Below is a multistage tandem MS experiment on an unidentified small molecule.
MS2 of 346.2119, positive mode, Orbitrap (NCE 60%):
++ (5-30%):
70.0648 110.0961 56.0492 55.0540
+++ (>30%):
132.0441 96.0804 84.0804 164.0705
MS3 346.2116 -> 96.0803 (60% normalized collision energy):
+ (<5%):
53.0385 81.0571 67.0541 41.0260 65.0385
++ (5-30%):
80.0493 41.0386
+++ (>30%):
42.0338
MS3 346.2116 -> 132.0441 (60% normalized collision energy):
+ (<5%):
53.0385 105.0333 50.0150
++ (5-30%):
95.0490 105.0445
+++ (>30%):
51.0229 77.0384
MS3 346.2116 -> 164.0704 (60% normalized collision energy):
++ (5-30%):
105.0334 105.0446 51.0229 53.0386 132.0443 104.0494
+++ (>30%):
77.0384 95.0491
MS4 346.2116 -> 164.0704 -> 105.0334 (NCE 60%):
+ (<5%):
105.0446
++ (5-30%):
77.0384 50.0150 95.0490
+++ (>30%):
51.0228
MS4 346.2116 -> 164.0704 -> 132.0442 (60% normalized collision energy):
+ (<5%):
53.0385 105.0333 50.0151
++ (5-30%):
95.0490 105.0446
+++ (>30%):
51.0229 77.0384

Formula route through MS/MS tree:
C19H28N3O3+ -(C13H18N2O3)-> C6H10N+
C19H28N3O3+ -(C11H22N2O2)-> C8H6NO+
C19H28N3O3+ -(C10H18N2O)-> C9H10NO2+ -(C2H5NO)-> C7H5O+
C19H28N3O3+ -(C10H18N2O)-> C9H10NO2+ -(CH4O)-> C8H6NO+
- Selected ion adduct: [M+H]+
- From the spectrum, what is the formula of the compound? C19H27N3O3
- Elucidated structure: COC(=O)c1ccccc1NC(=O)CN1CCC(N2CCCC2)CC1
- Name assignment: methyl 2-({[4-(1-pyrrolidinyl)-1-piperidinyl]acetyl}amino)benzoate
